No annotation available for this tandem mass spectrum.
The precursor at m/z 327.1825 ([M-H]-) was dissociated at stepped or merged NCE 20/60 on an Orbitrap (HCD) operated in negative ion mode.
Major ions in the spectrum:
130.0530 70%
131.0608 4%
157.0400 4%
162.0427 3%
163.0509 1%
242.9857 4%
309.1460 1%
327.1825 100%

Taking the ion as [M-H]-, the neutral mass is 327.1825 + 1.0073 = 328.1898 Da.
Against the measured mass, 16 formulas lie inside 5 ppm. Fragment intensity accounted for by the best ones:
C18H24N4O2 -0.5 ppm, 94%
C13H25ClN8 +2.2 ppm, 86%
C15H25FN4O3 -3.9 ppm, 90%
Most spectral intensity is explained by C18H24N4O2; it sits at -0.5 ppm with RDBE 9.
Here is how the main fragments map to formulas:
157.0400 C9H5N2O-, loss of C9H18N2O
131.0608 C8H7N2-, loss of C10H16N2O2
130.0530 C8H6N2-, loss of C10H17N2O2
Formula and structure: C18H24N4O2; CCN1CCC2OCCN(C(=O)Cc3ccc4cn[nH]c4c3)C2C1
A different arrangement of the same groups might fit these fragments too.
